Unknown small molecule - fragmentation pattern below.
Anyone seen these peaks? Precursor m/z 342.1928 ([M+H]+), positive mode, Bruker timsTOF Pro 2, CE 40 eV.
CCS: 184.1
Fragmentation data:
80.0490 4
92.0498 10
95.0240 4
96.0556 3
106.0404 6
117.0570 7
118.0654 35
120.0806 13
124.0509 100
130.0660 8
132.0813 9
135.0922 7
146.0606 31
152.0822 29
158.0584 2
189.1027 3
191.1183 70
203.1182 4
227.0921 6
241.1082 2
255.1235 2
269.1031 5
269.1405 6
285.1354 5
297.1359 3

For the [M+H]+ case the neutral comes to 342.1928 - 1.0073 = 341.1855 Da.
There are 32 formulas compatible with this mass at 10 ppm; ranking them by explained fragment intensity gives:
C18H23N5O2 +1.0 ppm, 100%
C13H24ClN9 +3.5 ppm, 96%
C16H28N3O3P -3.8 ppm, 95%
C15H24FN5O3 -2.3 ppm, 92%
Consensus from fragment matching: C18H23N5O2 (+1.0 ppm error, RDBE 10).
Product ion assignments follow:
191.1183 C11H15N2O+, loss of C7H9N3O
152.0822 C7H10N3O+, loss of C11H14N2O
146.0606 C9H8NO+, loss of C9H16N4O
124.0509 C5H6N3O+, loss of C13H18N2O
120.0806 C8H10N+, loss of C10H14N4O2
118.0654 C8H8N+, loss of C10H16N4O2
92.0498 C6H6N+, loss of C12H18N4O2
Parts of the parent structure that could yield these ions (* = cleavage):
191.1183 *C1CC(=O)N(CC)C1c1cccnc1
152.0822 *CNc1cncc(OCC)n1
92.0498 *C(*)c1cccnc1
Spectrum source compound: CCOc1cncc(NCC2CC(=O)N(CC)C2c2cccnc2)n1, C18H23N5O2.
